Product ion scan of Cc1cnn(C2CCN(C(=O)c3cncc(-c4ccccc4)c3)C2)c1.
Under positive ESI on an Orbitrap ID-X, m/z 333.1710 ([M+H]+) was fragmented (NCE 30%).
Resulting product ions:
{"peak_list": [[182.060, 1.00, "C12H8NO+"], [251.118, 0.25, "C16H15N2O+"], [333.172, 0.14, "C20H21N4O+"], [172.076, 0.13], [219.068, 0.04, "C15H9NO+"]]}
